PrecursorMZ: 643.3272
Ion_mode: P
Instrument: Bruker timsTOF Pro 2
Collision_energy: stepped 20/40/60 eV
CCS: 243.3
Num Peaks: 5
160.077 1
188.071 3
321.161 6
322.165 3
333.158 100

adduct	[2M+Na]+
formula	C16H23FN2O3
fragments	333.158 C16H23FN2NaO3+
smiles	C(Oc1ccc(F)cc1)C(C)NC(=O)N1CCC(C)C(O)C1
